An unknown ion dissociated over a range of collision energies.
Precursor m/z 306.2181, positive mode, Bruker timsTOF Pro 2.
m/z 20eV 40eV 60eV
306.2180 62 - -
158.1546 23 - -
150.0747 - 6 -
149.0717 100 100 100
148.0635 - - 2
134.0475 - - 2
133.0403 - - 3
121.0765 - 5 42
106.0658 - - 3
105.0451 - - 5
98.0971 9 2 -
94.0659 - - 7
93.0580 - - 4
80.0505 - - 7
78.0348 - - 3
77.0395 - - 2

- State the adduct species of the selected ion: [M+H]+
- What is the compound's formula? C17H27N3O2
- Assigned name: N-(2,6-dimethylpyridin-3-yl)-4-propoxyazepane-1-carboxamide
- Structural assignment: CCCOC1CCCN(C(=O)Nc2ccc(C)nc2C)CC1
